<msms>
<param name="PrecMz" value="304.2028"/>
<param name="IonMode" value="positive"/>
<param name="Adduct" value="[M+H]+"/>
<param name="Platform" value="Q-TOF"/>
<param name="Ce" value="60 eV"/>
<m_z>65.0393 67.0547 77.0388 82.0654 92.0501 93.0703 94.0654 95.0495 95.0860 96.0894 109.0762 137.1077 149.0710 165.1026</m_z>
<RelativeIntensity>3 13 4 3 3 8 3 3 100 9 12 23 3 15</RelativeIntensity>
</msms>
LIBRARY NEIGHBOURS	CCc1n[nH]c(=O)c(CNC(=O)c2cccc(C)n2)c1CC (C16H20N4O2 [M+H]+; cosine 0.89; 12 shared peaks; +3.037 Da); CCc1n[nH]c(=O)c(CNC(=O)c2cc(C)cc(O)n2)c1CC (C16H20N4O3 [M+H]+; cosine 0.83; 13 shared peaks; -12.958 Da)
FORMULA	C17H25N3O2
SMILES	CCc1n[nH]c(=O)c(CNC(=O)C2CC3CCC2C3)c1CC
